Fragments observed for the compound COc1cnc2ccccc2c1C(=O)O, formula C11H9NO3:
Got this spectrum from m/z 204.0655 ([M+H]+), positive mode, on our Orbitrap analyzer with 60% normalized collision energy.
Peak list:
over 30%: [117.057 [C8H7N+] / 128.049 [C9H6N+] / 144.044 [C9H6NO+]]
5 to 30%: [90.046 / 95.049 / 119.049 / 145.052 [C9H7NO+]]
